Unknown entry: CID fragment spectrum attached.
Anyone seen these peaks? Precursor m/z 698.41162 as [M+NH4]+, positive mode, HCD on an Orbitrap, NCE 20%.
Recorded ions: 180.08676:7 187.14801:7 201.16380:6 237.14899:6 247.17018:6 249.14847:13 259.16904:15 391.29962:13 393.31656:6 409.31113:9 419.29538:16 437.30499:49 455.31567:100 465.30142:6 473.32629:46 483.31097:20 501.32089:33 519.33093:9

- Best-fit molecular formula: C36H56O12
- Annotated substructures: carboxylic acid, ester, alcohol, glycoside
- Which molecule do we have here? Suavissimoside R1
- Canonical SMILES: CC1CCC2(C(=O)OC3OC(CO)C(O)C(O)C3O)CCC3(C)C(=CCC4C5(C)CC(O)C(O)C(C)(C(=O)O)C5CCC43C)C2C1(C)O
